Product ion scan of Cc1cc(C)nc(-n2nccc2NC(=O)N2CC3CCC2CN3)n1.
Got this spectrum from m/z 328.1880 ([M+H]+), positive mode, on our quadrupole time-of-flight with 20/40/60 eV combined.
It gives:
"96.081","0.05" [C6H10N+]
"107.061","0.12" [C6H7N2+]
"113.108","0.23" [C6H13N2+]
"139.087","0.13" [C7H11N2O+]
"160.087","0.07"
"204.125","0.04" [C10H14N5+]
"216.088","1.00" [C10H10N5O+]
"328.189","0.21" [C16H22N7O+]
